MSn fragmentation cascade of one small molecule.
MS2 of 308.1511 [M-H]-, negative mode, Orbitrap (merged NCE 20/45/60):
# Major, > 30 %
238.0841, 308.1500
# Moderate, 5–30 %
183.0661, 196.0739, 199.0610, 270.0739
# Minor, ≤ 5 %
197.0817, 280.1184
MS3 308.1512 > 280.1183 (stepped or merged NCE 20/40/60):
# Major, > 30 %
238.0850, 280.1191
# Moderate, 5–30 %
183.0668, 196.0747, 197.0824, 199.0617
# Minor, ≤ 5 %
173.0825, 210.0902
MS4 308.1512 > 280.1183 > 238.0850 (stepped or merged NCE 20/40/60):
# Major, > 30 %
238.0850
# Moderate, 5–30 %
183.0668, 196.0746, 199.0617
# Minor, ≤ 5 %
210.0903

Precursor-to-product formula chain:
C17H18N5O- -(C2H4)-> C15H14N5O- -(C2H4N)-> C13H10N4O-
Formula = C17H19N5O
Smiles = c1(CN2CCCC2)cc(=O)n2[nH]c(-c3cccc(C)c3)nc2n1
Name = 2-(3-METHYLPHENYL)-5-[(PYRROLIDIN-1-YL)METHYL]-4H,7H-[1,2,4]TRIAZOLO[1,5-A]PYRIMIDIN-7-ONE
